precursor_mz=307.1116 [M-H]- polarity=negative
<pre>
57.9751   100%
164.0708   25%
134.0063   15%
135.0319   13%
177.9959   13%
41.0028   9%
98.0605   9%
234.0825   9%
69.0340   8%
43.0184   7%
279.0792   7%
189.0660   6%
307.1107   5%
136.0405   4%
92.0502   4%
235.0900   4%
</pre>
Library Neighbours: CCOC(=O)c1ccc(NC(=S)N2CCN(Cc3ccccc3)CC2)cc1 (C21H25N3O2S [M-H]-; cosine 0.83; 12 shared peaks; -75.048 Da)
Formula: C15H20N2O3S
Fragments: 177.9959 C8H4NO2S-; 164.0708 C9H10NO2-; 135.0319 C7H5NO2-; 134.0063 C7H4NS-; 57.9751 CNS-
Groups: ester; alcohol; aniline nitrogen; benzene ring; piperidine
Smiles: CCOC(=O)c1ccc(NC(=S)N2CCC(O)CC2)cc1
Instrument: Orbitrap ID-X
Collision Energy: NCE 60
